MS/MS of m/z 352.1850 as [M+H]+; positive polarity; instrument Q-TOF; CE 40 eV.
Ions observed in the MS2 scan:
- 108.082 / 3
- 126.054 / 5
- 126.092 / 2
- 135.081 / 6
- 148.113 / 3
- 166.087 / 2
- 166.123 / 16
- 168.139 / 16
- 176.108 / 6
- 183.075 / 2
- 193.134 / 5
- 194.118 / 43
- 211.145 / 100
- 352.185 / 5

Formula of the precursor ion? C15H25F3N3O3+
Peak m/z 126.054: C4H7F3N+
Which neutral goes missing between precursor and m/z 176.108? C4H11F3N2O2
Provide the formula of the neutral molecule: C15H24F3N3O3
What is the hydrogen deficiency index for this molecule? 4
Output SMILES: CN(CC(F)(F)F)C(=O)CN1CCC(C2OCCC2C(N)=O)CC1
Give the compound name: (2R,3S)-2-(1-{[methyl(2,2,2-trifluoroethyl)carbamoyl]methyl}piperidin-4-yl)oxolane-3-carboxamide
